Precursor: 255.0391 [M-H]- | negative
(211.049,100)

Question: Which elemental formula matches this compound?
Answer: C11H7F3N2O2
Question: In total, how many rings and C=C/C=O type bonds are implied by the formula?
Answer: 8
Question: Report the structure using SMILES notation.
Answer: O=C(O)c1cnn(-c2ccccc2)c1C(F)(F)F
Question: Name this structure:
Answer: 1-phenyl-5-(trifluoromethyl)-1H-pyrazole-4-carboxylic acid
Question: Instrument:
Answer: Orbitrap ID-X
Question: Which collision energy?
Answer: 20% (normalized)
